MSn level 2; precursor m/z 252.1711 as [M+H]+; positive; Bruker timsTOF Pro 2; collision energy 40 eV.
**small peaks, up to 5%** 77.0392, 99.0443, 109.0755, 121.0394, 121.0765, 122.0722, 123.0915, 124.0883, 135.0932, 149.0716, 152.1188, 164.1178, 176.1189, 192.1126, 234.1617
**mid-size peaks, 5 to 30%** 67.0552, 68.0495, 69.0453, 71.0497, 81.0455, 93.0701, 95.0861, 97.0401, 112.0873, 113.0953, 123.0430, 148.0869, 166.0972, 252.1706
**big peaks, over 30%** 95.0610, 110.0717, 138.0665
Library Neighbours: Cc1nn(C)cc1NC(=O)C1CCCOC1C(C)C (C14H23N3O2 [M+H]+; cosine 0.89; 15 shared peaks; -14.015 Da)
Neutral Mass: 251.1634
Candidate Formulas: C13H21N3O2 (+1.8 ppm), C10H22FN3O3 (-2.8 ppm), C11H26NO3P (-4.8 ppm), C8H22ClN7 (+5.2 ppm), C12H26ClNO2 (-5.5 ppm)
Formula: C13H21N3O2
Fragments: 138.0665 C6H8N3O+; 112.0873 C5H10N3+; 110.0717 C5H8N3+; 95.0861 C7H11+; 95.0610 C5H7N2+
Smiles: CCC1OCCCC1C(=O)Nc1cn(C)nc1C
Name: N-(1,3-dimethyl-1H-pyrazol-4-yl)-2-ethyloxane-3-carboxamide
